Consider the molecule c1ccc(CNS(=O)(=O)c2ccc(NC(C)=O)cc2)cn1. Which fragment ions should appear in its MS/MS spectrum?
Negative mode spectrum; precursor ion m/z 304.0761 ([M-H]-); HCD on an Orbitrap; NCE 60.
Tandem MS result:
[63.9618,43] (O2S-)
[64.9696,97] (HO2S-)
[92.0499,57] (C6H6N-)
[122.0240,13]
[133.0401,19]
[133.0525,56] (C8H7NO-)
[134.0241,11]
[134.0604,100] (C8H8NO-)
[148.0633,13]
[149.0473,21]
[161.0712,11]
[197.0016,21] (C7H5N2O3S-)
